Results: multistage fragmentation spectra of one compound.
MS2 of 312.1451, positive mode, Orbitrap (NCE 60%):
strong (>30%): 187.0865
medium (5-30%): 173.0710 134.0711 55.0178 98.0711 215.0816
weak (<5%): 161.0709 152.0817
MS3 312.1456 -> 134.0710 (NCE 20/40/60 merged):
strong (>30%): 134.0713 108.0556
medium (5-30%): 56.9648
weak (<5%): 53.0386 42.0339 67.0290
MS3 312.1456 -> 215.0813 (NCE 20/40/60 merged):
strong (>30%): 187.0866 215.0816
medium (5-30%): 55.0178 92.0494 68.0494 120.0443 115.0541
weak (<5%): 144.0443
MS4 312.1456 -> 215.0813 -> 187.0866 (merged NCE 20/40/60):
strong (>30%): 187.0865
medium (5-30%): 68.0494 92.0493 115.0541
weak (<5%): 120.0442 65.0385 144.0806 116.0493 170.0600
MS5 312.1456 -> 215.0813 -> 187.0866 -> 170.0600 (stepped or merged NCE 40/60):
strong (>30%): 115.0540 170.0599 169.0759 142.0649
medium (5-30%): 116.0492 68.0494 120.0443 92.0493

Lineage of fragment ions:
C16H18N5O2+ -(C9H10N2O2)-> C7H8N3+
C16H18N5O2+ -(C4H7N3)-> C12H11N2O2+ -(CO)-> C11H11N2O+ -(H3N)-> C11H8NO+
What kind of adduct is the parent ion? [M+H]+. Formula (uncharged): C16H17N5O2. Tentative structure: Cn1cc(NC(=O)CCCc2nc(=O)c3ccccc3[nH]2)cn1.
